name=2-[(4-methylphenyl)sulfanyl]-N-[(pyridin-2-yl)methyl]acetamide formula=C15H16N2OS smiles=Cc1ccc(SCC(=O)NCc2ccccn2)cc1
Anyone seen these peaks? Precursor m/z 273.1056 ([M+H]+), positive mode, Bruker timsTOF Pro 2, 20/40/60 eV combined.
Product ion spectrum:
+++ (30-100%): [109.076, 92.050, 273.106]
++ (5-30%): [137.043, 255.096, 131.061, 65.039, 91.054]
+ (0-5%): [107.061, 93.070]
CCS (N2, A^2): 160.8
